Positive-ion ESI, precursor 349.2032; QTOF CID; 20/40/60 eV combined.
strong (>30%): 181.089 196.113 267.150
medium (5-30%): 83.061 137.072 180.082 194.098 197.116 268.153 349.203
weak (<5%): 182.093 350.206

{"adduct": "[M+H]+", "formula": "C21H24N4O", "smiles": "Cc1ccc(CC(NC(=O)CCn2cc(C)cn2)c2ccccn2)cc1", "name": "3-(4-methyl-1H-pyrazol-1-yl)-N-[2-(4-methylphenyl)-1-(pyridin-2-yl)ethyl]propanamide"}
